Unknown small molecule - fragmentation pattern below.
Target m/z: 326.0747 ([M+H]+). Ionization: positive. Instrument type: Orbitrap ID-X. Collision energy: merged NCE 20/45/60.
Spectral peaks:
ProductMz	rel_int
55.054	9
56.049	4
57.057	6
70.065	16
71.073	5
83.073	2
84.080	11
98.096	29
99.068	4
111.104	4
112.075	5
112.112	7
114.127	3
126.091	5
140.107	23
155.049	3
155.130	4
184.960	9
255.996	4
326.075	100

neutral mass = 325.0677
precursor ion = C15H21BrNO2+
formula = C15H20BrNO2
rdbe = 6
groups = amide, benzene ring, piperidine, aryl bromide
smiles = CC1CCCC(C)N1C(=O)COc1ccc(Br)cc1
